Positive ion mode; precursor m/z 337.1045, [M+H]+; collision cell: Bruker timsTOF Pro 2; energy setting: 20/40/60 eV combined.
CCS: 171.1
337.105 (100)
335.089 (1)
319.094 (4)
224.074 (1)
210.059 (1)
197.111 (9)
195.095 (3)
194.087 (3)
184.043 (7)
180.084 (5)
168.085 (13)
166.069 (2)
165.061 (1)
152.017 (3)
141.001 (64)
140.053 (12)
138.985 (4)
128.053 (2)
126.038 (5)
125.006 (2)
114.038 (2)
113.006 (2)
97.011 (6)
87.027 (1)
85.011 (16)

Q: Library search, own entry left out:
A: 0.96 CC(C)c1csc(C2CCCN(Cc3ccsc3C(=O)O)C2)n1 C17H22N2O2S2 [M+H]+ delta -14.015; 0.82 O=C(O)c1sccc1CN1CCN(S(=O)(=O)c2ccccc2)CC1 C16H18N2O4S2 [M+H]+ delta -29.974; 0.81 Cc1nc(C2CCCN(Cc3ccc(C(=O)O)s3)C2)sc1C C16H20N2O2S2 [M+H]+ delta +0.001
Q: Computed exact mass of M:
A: 336.0966
Q: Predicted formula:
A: C16H20N2O2S2
Q: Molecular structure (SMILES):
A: Cc1nc(C2CCCN(Cc3ccsc3C(=O)O)C2)sc1C
